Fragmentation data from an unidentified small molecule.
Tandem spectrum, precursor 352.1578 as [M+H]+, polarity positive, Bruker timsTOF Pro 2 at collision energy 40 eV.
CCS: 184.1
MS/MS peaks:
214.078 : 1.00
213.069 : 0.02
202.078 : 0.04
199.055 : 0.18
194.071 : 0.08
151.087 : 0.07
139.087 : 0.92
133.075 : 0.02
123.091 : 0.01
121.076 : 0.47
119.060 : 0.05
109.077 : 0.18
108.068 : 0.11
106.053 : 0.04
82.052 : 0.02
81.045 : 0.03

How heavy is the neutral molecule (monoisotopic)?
351.1495
Write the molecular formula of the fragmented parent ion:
C19H19FN5O+
Base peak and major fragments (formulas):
214.078 C12H9FN3+; 194.071 C12H8N3+; 151.087 C8H11N2O+; 139.087 C7H11N2O+; 121.076 C7H9N2+
Label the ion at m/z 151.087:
C8H11N2O+
Product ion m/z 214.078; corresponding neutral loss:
C7H10N2O
Composition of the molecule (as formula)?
C19H18FN5O
Double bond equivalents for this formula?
13
Can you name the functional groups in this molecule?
aniline nitrogen, nitrile, benzene ring, pyridine, imidazole, aryl fluoride
Which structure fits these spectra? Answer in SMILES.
Cc1cc(F)cc2c(NCC3CCOC3c3ncc[nH]3)c(C#N)cnc12
